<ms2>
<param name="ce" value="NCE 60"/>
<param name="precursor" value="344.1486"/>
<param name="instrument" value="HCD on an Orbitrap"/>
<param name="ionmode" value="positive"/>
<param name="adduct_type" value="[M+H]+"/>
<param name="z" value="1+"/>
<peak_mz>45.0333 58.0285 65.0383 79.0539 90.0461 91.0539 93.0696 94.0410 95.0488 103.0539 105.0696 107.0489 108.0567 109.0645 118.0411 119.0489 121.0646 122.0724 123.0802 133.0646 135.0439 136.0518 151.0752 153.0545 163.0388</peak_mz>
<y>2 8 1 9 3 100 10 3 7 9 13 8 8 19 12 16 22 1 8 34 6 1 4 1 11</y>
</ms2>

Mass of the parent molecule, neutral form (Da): 343.1420
What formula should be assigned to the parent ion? C19H22NO5+
Which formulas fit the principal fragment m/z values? 133.0646 C9H9O+; 121.0646 C8H9O+; 119.0489 C8H7O+; 109.0645 C7H9O+; 91.0539 C7H7+
Propose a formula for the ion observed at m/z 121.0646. C8H9O+
Which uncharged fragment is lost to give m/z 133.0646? C10H13NO4
Which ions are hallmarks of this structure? 91.0539 = benzyl/tropylium
Formula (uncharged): C19H21NO5
rdbe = 10
Groups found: carboxylic acid; amide; alcohol; methoxy; benzene ring
SMILES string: COc1ccc(C(CO)N(C)C(=O)c2cc(C(=O)O)ccc2C)cc1
